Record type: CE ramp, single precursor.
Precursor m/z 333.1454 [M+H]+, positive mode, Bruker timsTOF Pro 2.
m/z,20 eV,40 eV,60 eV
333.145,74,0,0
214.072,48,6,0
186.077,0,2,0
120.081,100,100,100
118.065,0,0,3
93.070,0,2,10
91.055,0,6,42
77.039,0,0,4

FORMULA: C17H20N2O5
NAME: 4-[1-(4-methylphenyl)-5-oxopyrrolidine-3-carbonyl]morpholine-2-carboxylic acid
SMILES: Cc1ccc(N2CC(C(=O)N3CCOC(C(=O)O)C3)CC2=O)cc1
